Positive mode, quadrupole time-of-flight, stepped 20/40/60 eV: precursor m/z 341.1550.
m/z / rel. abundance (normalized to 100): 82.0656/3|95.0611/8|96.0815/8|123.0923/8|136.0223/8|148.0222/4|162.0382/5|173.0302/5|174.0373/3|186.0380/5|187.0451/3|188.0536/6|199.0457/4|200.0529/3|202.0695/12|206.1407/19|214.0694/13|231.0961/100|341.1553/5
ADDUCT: [M+H]+
NEUTRAL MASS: 340.1470
FORMULA: C17H20N6S
SMILES: c1ccc2sc(C3CCCCN3Cc3nnnn3C3CC3)nc2c1
NAME: 2-{1-[(1-cyclopropyl-1H-1,2,3,4-tetrazol-5-yl)methyl]piperidin-2-yl}-1,3-benzothiazole
